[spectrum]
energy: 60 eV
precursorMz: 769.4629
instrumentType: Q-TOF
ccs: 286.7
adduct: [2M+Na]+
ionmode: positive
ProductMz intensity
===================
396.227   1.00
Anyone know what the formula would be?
C21H31N3O3
